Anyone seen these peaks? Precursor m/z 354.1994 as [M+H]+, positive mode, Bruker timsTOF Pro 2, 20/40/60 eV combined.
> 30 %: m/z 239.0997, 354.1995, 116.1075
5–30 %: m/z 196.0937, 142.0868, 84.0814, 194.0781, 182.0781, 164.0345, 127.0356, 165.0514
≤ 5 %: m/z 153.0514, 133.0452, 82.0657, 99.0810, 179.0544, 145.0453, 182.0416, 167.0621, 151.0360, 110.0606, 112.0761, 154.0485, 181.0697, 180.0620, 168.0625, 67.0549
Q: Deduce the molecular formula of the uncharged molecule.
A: C18H25F2N3O2
Q: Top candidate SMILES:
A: COCC1CCN(C(=O)NC2CCN(C)C2c2ccc(F)c(F)c2)C1
Q: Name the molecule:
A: N-[2-(3,4-difluorophenyl)-1-methylpyrrolidin-3-yl]-3-(methoxymethyl)pyrrolidine-1-carboxamide
